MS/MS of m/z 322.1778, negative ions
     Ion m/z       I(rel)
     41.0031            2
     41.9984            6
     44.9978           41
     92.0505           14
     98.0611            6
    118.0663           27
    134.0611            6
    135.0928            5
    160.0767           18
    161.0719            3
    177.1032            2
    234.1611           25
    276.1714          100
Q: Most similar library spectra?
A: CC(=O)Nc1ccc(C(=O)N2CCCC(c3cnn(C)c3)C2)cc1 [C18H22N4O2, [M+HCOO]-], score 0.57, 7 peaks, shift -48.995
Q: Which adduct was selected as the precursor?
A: [M+HCOO]-
Q: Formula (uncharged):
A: C15H23N3O2
Q: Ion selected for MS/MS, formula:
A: C16H24N3O4-
Q: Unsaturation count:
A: 6
Q: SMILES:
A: CNCCCC(=O)NC(C)c1cccc(NC(C)=O)c1
Q: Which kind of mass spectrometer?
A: Orbitrap ID-X, MSn scans merged into one pseudo-MS2
Q: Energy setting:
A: stepped or merged NCE 15/20/40/60
